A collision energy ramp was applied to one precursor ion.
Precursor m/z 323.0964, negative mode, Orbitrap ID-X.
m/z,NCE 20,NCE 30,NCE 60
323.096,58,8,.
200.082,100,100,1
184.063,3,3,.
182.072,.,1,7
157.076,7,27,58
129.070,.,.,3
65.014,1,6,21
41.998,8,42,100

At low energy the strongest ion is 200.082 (C11H10N3O-), but at high energy 41.998 (CNO-) outgrows it.
{"adduct": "[M-H]-", "fragments": "200.082 C11H10N3O-; 157.076 C10H9N2-; 65.014 C3HN2-; 41.998 CNO-", "formula": "C17H16N4OS", "name": "3-(4-methylphenyl)-N'-[(3-methyl-2-thienyl)methylene]-1H-pyrazole-5-carbohydrazide", "smiles": "Cc1ccc(-c2cc(C(=O)NN=Cc3sccc3C)[nH]n2)cc1"}
